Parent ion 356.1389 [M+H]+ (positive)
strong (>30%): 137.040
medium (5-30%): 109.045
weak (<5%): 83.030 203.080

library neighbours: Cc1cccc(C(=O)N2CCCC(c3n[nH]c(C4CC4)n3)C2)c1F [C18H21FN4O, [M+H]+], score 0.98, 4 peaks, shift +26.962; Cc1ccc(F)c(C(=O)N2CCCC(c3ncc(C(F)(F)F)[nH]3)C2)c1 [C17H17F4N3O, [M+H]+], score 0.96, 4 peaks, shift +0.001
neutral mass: 355.1308
candidate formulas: C14H27ClNO5P (+0.2 ppm), C17H17F4N3O (+2.4 ppm), C11H19F6N3O3 (-4.0 ppm), C12H26N3O5PS (-4.1 ppm); 72 CHNOPSFCl formulas within 10 ppm
formula: C17H17F4N3O
diagnostic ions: 109.045 = fluorobenzyl
rdbe: 9
smiles: Cc1ccc(C(=O)N2CCCC(c3ncc(C(F)(F)F)[nH]3)C2)cc1F
instrument: Bruker timsTOF Pro 2
collision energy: 40 eV
ccs: 179.2
